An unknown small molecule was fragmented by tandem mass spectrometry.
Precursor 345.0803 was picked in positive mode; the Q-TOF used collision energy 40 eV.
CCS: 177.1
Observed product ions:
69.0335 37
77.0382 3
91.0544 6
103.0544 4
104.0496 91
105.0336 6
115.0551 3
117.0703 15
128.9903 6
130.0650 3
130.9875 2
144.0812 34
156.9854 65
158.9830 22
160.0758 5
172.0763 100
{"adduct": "[M+H]+", "neutral_mass": "344.0728", "fragments": "160.0758 C10H10NO+, 156.9854 C7H3ClFO+, 144.0812 C10H10N+, 128.9903 C6H3ClF+, 105.0336 C7H5O+, 77.0382 C6H5+", "formula": "C18H14ClFN2O2", "name": "3-chloro-2-fluoro-N-[2-(2-phenyl-1,3-oxazol-4-yl)ethyl]benzamide", "smiles": "O=C(NCCc1coc(-c2ccccc2)n1)c1cccc(Cl)c1F"}
